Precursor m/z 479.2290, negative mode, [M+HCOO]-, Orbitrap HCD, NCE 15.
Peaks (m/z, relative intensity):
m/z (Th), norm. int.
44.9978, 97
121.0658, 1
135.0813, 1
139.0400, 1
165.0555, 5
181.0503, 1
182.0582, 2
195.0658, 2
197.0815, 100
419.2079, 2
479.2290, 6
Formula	C24H34O7
Rdbe	8
Np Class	Polyketides > Linear polyketides > Open-chain polyketides
Name	Verrucosidinol
Smiles	COc1c(C)c(C(C)(O)C(O)C(C)=CC(C)=CC2(C)OC(C)C3(C)OC23)oc(=O)c1C
Reported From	Penicillium aurantiogriseum
